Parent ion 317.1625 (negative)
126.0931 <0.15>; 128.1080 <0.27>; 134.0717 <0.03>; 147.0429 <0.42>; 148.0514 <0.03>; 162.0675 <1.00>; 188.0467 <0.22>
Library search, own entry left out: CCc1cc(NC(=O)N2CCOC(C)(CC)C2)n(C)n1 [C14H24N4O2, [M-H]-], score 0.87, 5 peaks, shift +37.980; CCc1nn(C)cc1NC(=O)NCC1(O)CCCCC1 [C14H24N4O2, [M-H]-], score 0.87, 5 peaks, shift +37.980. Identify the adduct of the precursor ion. [M-H]-. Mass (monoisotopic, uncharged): 318.1692. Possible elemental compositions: C16H22N4O3 (+1.8 ppm), C16H30O2S2 (+3.3 ppm), C12H26F3N2O2P (+4.3 ppm), C15H26O7 (+6.0 ppm), C9H19FN10O2 (+6.7 ppm); 23 CHNOPSFCl formulas within 10 ppm. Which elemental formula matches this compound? C16H22N4O3. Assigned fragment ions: 188.0467 C9H6N3O2-; 162.0675 C8H8N3O-; 128.1080 C7H14NO-; 126.0931 C7H12NO-. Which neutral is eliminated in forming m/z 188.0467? C7H15NO. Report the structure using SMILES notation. CCN(CC1CCCO1)C(=O)Nc1cc(-c2ccco2)nn1C. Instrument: Bruker timsTOF Pro 2. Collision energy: 40 eV. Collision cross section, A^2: 182.7.
